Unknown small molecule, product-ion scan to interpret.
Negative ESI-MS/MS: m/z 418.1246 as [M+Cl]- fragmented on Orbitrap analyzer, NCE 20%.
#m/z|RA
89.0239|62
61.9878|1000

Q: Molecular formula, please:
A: C22H25NO3S
Q: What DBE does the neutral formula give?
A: 11
Q: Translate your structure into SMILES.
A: c1c(C)cccc1C1(NC(=O)C2CCS(=O)(=O)c3ccccc32)CCCC1
